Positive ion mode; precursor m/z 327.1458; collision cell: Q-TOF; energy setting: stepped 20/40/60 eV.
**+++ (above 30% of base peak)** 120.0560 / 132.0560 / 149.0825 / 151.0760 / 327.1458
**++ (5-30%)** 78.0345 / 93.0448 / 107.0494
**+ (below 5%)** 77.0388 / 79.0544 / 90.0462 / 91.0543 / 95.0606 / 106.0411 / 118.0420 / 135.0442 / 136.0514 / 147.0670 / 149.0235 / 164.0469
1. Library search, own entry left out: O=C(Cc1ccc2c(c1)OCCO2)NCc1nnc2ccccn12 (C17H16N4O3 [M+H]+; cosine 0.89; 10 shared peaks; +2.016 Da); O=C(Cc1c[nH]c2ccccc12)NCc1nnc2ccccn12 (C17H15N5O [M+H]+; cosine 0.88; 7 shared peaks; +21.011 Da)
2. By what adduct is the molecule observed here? [M+H]+
3. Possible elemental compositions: C17H18N4O3 (+1.9 ppm), C15H20F2N4S (+2.6 ppm), C17H26O2S2 (+3.4 ppm), C16H23ClN2O3 (-3.7 ppm); 45 CHNOPSFCl formulas within 10 ppm
4. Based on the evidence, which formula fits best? C17H18N4O3
5. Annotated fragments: 149.0825 C7H9N4+; 132.0560 C7H6N3+; 120.0560 C6H6N3+
6. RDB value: 11
7. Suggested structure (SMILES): COc1ccc(CC(=O)NCc2nnc3ccccn23)cc1OC
